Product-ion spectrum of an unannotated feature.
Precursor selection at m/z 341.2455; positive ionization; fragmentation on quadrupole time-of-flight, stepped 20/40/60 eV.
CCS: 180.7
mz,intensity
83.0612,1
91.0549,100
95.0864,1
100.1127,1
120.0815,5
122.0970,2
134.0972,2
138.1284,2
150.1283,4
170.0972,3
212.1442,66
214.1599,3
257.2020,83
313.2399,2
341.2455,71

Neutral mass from [M+H]+: 341.2455 - 1.0073 = 340.2382 Da.
10 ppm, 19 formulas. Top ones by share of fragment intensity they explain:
C16H29FN6O -1.4 ppm, 72%
C19H28N6 +2.0 ppm, 99%
C18H33ClN4 -3.4 ppm, 42%
C19H28N6 accounts for the largest share of fragment intensity and is selected (+2.0 ppm, RDBE 9).
Given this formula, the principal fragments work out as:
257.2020 C17H25N2+, loss of C2H4N4
214.1599 C15H20N+, loss of C4H9N5
212.1442 C15H18N+, loss of C4H11N5
150.1283 C10H16N+, loss of C9H13N5
120.0815 C8H10N+, loss of C11H19N5
91.0549 C7H7+, loss of C12H22N6; benzyl/tropylium
Structural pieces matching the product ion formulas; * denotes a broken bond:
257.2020 *C(C)NC1CCCC2CN(Cc3ccccc3)CC21
214.1599 *C1CCCC2CN(Cc3ccccc3)CC12
212.1442 *C1CCCC2CN(Cc3ccccc3)CC12
91.0549 *Cc1ccccc1
What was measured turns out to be CC(NC1CCCC2CN(Cc3ccccc3)CC21)c1nnnn1C, i.e. C19H28N6.
